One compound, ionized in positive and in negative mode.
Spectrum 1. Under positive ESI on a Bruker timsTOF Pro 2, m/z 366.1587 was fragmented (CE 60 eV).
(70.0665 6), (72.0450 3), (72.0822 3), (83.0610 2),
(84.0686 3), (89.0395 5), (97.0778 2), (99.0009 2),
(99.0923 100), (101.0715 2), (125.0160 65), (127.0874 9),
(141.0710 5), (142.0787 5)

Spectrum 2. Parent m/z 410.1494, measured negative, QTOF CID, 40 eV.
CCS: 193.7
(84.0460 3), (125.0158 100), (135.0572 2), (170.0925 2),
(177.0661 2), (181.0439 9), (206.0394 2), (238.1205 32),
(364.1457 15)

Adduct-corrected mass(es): 365.1514 from 366.1587 as [M+H]+, 365.1512 from 410.1494 as [M+HCOO]-.
Formula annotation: C18H24ClN3O3. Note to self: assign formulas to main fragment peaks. from the [M+HCOO]- precursor, 364.1457 C18H23ClN3O3-; 238.1205 C11H16N3O3-; 181.0439 C10H10ClO-; 125.0158 C7H6Cl-. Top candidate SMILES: CN1CCN(CC(=O)NC2(Cc3ccc(Cl)cc3)CCOC2)CC1=O.
